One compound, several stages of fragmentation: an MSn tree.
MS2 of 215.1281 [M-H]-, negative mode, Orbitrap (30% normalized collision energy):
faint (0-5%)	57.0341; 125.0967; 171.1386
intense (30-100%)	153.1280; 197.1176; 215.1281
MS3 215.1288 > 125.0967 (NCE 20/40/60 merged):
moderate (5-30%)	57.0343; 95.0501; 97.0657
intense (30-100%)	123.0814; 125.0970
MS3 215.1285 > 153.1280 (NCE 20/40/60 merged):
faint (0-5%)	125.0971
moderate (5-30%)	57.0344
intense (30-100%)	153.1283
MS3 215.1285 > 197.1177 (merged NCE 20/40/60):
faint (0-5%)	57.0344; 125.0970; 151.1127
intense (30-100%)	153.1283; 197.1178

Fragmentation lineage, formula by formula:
C11H19O4- -(C3H6O3)-> C8H13O-
C11H19O4- -(CH2O3)-> C10H17O-
C11H19O4- -(H2O)-> C11H17O3-
Question: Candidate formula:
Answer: C11H20O4
Question: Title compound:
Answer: Undecanedioic acid
Question: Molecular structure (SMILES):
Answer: O=C(O)CCCCCCCCCC(=O)O
